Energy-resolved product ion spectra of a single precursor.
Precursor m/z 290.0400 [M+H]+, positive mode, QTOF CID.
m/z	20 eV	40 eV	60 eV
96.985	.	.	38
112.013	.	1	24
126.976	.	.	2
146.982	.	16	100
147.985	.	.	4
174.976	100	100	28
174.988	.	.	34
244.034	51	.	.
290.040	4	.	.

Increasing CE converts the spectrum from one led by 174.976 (C7H2ClF2O+) to one led by 146.982 (C6H2ClF2+).
Q: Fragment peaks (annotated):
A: 244.034 C11H9ClF2NO+; 174.976 C7H2ClF2O+; 146.982 C6H2ClF2+; 112.013 C6H2F2+
Q: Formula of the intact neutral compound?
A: C12H10ClF2NO3
Q: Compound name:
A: (2R)-1-(2-chloro-4,5-difluorobenzoyl)pyrrolidine-2-carboxylic acid
Q: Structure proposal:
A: O=C(O)C1CCCN1C(=O)c1cc(F)c(F)cc1Cl
